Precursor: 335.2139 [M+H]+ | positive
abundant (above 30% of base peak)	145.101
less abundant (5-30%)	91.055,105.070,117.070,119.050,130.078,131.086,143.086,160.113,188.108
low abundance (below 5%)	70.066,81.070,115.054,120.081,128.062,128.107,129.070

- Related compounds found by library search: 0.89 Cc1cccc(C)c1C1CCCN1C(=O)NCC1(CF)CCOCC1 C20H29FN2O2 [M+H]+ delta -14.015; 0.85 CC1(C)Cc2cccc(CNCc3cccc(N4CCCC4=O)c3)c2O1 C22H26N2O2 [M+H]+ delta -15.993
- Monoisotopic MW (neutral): 334.2057
- Which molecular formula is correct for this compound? C19H27FN2O2
- Precursor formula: C19H28FN2O2+
- Interpreted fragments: 188.108 C9H15FNO2+; 145.101 C11H13+; 143.086 C11H11+; 131.086 C7H12FO+; 130.078 C10H10+; 117.070 C9H9+; 105.070 C8H9+; 91.055 C7H7+
- Please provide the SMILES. C1CC(CF)(CNC(=O)N2CCCC2c2ccc(C)cc2)CCO1
- Instrument: Bruker timsTOF Pro 2
- Collision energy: 40 eV
